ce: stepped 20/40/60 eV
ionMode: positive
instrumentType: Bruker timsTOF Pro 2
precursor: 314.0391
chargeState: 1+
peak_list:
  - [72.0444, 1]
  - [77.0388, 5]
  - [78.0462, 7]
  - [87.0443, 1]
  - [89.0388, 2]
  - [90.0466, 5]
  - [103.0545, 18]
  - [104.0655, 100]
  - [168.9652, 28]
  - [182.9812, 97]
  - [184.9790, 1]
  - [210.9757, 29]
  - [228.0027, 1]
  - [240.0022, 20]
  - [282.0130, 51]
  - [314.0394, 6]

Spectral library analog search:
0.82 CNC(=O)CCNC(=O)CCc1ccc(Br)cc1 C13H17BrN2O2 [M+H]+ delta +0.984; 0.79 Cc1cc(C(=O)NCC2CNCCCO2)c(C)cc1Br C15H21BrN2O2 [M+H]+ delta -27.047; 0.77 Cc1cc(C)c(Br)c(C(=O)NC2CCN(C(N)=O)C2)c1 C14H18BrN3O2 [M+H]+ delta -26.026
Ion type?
[M+H]+
Based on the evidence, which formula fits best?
C13H16BrNO3
Annotate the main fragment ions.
282.0130 C12H13BrNO2+, 240.0022 C10H11BrNO+, 210.9757 C9H8BrO+, 182.9812 C8H8Br+, 168.9652 C7H6Br+, 103.0545 C8H7+, 78.0462 C6H6+, 77.0388 C6H5+
Telltale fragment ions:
77.0388 = phenyl
Predicted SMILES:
COC(=O)CCNC(=O)CCc1ccccc1Br
